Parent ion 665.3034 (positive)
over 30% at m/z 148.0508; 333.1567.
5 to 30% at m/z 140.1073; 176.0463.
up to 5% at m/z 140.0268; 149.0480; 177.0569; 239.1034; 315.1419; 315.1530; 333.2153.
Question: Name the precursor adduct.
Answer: [2M+H]+
Question: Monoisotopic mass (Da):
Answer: 332.1485
Question: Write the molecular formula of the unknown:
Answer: C16H20N4O4
Question: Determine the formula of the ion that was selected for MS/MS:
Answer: C32H41N8O8+
Question: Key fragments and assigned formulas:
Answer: 176.0463 C8H6N3O2+, 148.0508 C7H6N3O+, 140.1073 C8H14NO+
Question: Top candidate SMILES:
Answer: O=C(O)CCC1CCCCN1C(=O)Cn1nc2ccccn2c1=O
Question: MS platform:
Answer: Bruker timsTOF Pro 2
Question: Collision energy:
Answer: 40 eV
Question: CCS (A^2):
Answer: 237.0
